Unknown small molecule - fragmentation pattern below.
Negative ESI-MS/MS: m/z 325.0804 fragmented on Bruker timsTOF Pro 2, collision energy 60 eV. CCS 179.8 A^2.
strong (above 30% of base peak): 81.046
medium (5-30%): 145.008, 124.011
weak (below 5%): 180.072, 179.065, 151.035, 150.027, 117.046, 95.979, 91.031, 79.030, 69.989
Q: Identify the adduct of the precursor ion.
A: [M-H]-
Q: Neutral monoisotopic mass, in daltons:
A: 326.0871
Q: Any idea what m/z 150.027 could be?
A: C7H6N2S-
Q: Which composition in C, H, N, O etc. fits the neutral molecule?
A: C13H18N4O2S2
Q: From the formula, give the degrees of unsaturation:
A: 7
Q: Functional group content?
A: sulfonamide, pyrazole, thiazole
Q: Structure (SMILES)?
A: CCC1CCc2nc(NS(=O)(=O)c3cnn(C)c3)sc2C1
